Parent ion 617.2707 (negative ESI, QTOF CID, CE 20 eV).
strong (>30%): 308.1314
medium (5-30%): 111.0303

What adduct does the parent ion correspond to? [2M-H]-. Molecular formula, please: C16H20FNO4.
